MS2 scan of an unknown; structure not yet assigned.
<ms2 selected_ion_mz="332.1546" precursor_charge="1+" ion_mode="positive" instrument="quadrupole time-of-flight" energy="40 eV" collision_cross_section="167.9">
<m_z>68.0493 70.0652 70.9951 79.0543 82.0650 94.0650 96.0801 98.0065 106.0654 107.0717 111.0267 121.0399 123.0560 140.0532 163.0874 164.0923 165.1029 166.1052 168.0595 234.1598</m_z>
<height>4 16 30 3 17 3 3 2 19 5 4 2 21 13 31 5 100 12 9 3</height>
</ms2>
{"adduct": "[M+H]+", "formula": "C16H21N5OS", "smiles": "c1cnc(N2CCCC2)c(OC2CCN(Cc3csnn3)C2)c1"}
